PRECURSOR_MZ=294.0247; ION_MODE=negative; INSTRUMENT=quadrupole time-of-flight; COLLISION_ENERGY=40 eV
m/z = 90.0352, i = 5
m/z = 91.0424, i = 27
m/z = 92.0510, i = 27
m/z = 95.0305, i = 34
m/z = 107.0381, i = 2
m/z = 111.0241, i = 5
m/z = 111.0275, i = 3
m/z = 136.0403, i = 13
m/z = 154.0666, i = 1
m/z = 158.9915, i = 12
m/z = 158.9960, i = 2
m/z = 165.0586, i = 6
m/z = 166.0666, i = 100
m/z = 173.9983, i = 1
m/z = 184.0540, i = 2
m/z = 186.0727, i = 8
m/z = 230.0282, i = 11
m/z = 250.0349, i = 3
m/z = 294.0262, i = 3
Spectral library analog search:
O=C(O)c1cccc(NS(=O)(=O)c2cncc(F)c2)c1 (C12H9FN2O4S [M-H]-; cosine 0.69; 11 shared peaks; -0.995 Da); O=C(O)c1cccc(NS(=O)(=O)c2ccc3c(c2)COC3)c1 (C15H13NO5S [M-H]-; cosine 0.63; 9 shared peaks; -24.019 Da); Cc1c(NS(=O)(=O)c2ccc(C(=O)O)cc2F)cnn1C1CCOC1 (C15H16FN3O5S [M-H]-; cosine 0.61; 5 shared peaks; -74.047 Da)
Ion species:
[M-H]-
Mass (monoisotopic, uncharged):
295.0315
Deduce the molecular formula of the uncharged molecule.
C13H10FNO4S
What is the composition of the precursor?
C13H9FNO4S-
What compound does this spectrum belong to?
3-(2-fluorobenzenesulfonamido)benzoic acid
What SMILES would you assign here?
S(=O)(=O)(Nc1cccc(C(=O)O)c1)c1ccccc1F
